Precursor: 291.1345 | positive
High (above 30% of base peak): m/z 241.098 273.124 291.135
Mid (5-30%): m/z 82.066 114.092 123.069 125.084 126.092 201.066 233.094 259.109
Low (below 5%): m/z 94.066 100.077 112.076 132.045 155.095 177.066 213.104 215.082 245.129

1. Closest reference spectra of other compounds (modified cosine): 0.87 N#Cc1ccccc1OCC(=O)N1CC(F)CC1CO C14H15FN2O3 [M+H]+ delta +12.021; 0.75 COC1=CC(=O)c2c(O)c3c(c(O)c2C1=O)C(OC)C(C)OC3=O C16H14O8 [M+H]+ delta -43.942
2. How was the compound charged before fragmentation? [M+H]+
3. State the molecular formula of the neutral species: C15H18N2O4
4. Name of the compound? 2-{2-[(2S,4S)-2-(hydroxymethyl)-4-methoxypyrrolidin-1-yl]-2-oxoethoxy}benzonitrile
5. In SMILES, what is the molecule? COC1CC(CO)N(C(=O)COc2ccccc2C#N)C1
6. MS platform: Bruker timsTOF Pro 2
7. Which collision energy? 20 eV
8. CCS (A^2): 161.8
